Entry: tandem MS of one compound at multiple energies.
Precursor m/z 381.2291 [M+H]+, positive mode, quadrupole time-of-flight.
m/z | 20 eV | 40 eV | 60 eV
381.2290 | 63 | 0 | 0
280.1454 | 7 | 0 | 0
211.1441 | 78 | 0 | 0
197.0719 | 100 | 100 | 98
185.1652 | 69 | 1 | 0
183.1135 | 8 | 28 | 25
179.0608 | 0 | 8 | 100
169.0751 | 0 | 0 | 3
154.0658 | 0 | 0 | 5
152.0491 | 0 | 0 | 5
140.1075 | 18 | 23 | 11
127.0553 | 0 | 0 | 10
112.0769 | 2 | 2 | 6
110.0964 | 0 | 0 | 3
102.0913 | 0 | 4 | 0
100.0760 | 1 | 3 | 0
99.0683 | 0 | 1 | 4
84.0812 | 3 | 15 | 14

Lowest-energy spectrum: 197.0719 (C12H9N2O+) on top. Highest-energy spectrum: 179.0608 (C12H7N2+) on top.
Annotate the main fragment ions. 211.1441 C11H19N2O2+, 197.0719 C12H9N2O+, 185.1652 C10H21N2O+, 183.1135 C9H15N2O2+, 179.0608 C12H7N2+, 140.1075 C8H14NO+, 84.0812 C5H10N+. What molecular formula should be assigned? C22H28N4O2. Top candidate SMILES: CC1CN(C2CCN(C(=O)Nc3cccnc3-c3ccccc3)CC2)CCO1. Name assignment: 4-(2-methylmorpholin-4-yl)-N-(2-phenylpyridin-3-yl)piperidine-1-carboxamide.
